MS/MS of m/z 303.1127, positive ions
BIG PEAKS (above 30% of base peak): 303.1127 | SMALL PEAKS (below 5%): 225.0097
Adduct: [M+H]+
Neutral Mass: 302.1055
Formula: C19H14N2O2
Instrument: Orbitrap ID-X
Collision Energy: NCE 20
